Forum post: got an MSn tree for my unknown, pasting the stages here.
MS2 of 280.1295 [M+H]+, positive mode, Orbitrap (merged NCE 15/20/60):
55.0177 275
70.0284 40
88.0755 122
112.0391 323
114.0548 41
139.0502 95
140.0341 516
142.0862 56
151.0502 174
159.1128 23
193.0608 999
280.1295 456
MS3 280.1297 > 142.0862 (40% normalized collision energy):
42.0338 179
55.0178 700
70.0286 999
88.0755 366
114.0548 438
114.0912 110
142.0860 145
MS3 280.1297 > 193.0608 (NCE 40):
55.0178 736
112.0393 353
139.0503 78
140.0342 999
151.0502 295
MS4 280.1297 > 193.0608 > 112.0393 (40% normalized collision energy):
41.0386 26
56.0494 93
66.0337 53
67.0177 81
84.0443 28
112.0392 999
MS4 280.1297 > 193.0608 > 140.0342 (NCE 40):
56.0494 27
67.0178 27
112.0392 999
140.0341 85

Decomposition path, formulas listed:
C13H18N3O4+ -(C6H6N2O2)-> C7H12NO2+
C13H18N3O4+ -(C4H9NO)-> C9H9N2O3+ -(C4H3NO)-> C5H6NO2+
C13H18N3O4+ -(C4H9NO)-> C9H9N2O3+ -(C3H3N)-> C6H6NO3+
Formula	C13H17N3O4
Smiles	C1COCCN1C(=O)CCNC(=O)c1ncccc1O
